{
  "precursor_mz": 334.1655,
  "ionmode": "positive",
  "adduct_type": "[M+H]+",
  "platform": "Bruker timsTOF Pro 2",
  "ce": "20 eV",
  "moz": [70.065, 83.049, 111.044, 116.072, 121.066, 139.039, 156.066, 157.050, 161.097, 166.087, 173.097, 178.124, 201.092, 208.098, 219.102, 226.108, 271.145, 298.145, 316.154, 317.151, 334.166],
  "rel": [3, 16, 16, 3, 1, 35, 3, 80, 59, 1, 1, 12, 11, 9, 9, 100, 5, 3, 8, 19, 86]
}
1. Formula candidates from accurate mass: C18H23NO5 (+1.8 ppm), C13H23F4NO4 (+5.7 ppm), C8H25Cl2N9O (+6.9 ppm), C16H22F3NO3 (+9.1 ppm), C22H23NS (+9.3 ppm); 37 CHNOPSFCl formulas within 10 ppm
2. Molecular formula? C18H23NO5
3. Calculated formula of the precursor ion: C18H24NO5+
4. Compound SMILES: COc1ccc(C2CCCN2C(=O)C2=CC(O)C(O)C(O)C2)cc1
